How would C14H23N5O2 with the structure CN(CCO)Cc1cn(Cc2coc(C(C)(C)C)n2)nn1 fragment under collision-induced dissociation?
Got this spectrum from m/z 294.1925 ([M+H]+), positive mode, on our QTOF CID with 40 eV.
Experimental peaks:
above 30% of base peak: [82.0295 [C4H4NO+] 135.0556]
5-30%: [88.0764 [C4H10NO+] 96.0451 100.0763 109.0403 138.0918 [C8H12NO+] 191.1183]
Ion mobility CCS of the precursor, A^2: 179.8
